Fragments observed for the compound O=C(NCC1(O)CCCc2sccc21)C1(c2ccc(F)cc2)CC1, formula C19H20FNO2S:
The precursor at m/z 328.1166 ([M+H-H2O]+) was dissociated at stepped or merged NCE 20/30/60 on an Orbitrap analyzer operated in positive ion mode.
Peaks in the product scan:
Peak m/z  intensity  annotation
328.1166  601  C19H19FNOS+
180.0819  37  C10H11FNO+
163.0553  184  C10H8FO+
149.0418  34  C9H9S+
135.0602  999  C9H8F+
133.0444  84  C9H6F+
115.0538  261  C9H7+
109.0444  46  C7H6F+
